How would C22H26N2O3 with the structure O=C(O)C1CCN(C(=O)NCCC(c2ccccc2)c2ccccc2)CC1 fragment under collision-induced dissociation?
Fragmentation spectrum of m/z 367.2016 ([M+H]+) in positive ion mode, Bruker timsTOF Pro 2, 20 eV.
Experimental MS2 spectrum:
84.081	2
112.076	14
130.087	100
156.066	14
212.144	8
367.202	64
Collision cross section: 192.6
